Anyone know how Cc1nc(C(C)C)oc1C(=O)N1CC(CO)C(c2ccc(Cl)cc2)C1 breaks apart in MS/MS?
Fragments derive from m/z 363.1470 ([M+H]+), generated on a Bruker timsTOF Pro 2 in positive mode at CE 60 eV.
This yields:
82.029 (15), 84.045 (29), 96.081 (11), 110.060 (22), 111.068 (14), 115.055 (35), 116.062 (21), 124.076 (18), 125.016 (100), 126.092 (13), 127.055 (14), 128.062 (25), 129.070 (24), 130.076 (35), 141.070 (20), 142.078 (34), 151.032 (17), 156.081 (16), 157.089 (16), 192.059 (13)
CCS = 196.3
